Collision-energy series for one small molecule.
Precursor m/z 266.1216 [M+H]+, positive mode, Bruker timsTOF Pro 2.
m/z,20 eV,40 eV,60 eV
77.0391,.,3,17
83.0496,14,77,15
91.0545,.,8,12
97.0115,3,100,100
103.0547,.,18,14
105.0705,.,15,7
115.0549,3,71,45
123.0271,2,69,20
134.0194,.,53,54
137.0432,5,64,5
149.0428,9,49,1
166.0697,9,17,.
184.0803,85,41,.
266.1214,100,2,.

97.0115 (C5H5S+) becomes the base peak at high energy, while 266.1214 (C14H20NO2S+) holds that role at low energy.
{"formula": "C14H19NO2S", "smiles": "c1cscc1C1CN(C(=O)C2CC2C)CC1CO"}
